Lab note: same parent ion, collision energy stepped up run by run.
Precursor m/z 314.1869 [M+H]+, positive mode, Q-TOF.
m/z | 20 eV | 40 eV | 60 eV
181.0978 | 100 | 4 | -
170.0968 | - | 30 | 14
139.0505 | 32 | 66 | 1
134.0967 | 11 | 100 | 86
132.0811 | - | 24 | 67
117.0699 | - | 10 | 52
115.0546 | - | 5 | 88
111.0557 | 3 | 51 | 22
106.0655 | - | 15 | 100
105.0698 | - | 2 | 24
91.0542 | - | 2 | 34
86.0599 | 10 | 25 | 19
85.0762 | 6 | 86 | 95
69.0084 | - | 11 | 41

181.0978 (C9H13N2O2+) dominates at low energy and 106.0655 (C7H8N+) at high energy.
Deduce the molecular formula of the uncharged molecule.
C18H23N3O2
Write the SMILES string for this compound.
CCCc1noc(CCCC(=O)Nc2ccc3c(c2)CCC3)n1
